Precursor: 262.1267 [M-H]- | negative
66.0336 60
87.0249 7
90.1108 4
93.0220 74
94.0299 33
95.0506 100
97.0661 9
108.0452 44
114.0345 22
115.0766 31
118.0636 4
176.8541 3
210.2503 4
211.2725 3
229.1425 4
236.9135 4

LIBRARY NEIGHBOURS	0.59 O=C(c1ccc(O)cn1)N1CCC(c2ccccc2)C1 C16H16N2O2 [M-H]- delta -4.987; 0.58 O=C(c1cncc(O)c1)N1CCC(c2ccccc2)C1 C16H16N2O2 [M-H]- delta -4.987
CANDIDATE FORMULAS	C12H19F2NO3 (+2.6 ppm), C12H22FNO2S (-5.9 ppm), C10H16F3N5 (-6.9 ppm), C15H18FNO2 (+6.9 ppm); 6 CHNOPSFCl formulas within 10 ppm
FORMULA	C12H19F2NO3
GROUPS	carboxylic acid; amide
SMILES	CC(C)CC(CNC(=O)C1(C)CC1(F)F)C(=O)O
NAME	2-{[(2,2-difluoro-1-methylcyclopropyl)formamido]methyl}-4-methylpentanoic acid
INSTRUMENT	Bruker timsTOF Pro 2
COLLISION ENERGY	60 eV
